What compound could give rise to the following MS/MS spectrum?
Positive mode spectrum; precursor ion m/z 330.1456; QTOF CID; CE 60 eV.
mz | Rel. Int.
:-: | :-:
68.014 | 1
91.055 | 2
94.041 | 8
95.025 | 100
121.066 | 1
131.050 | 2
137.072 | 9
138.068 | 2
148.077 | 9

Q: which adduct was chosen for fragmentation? [M+H]+
Top-ranked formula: C17H19N3O4
Which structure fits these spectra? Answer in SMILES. CC(C)n1cnc(C(=O)N2CCOc3ccccc3C2C(=O)O)c1
